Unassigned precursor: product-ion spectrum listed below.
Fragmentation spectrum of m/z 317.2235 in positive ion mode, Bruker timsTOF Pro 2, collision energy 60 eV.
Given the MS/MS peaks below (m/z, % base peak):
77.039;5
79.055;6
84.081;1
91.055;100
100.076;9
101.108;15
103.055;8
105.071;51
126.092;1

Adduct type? [M+H]+. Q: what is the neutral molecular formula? C19H28N2O2. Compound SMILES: CCC(C)C(C(=O)N1CCCN(C(C)=O)CC1)c1ccccc1.
